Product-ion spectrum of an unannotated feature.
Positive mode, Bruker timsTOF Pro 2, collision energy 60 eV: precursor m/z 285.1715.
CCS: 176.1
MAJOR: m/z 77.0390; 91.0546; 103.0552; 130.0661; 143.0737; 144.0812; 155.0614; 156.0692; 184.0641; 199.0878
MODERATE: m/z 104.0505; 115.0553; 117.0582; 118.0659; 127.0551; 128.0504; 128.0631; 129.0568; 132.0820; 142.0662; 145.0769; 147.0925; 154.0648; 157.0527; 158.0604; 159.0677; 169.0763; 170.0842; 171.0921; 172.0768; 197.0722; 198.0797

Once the [M+H]+ adduct is accounted for, M = 285.1715 - 1.0073 = 284.1642 Da.
Mass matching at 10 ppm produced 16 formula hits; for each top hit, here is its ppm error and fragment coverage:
C16H20N4O +1.8 ppm, 97%
C8H24N6O3S +4.1 ppm, 46%
C9H17FN10 +7.2 ppm, 90%
Only C16H20N4O explains m/z 184.0641, assigning it to C11H8N2O+; C9H17FN10 does not.
Record: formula C16H20N4O; mass accuracy +1.8 ppm; RDBE 9; chosen by fragment support.
Observed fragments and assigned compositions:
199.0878 C12H11N2O+, loss of C4H10N2
184.0641 C11H8N2O+, loss of C5H13N2
156.0692 C10H8N2+, loss of C6H13N2O
155.0614 C10H7N2+, loss of C6H14N2O
91.0546 C7H7+, loss of C9H14N4O
Structure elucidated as Cc1ccccc1-n1ncc(C(=O)NC2CCNC2)c1C; its formula is C16H20N4O.
